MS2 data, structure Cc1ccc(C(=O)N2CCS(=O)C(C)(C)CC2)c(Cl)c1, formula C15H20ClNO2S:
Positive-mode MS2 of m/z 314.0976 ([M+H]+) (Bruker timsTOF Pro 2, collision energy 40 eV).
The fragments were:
BIG PEAKS [30-100%] at m/z 153.0109 [C8H6ClO+].
MID-SIZE PEAKS [5-30%] at m/z 88.0227 [C3H6NS+],125.0159 [C7H6Cl+].
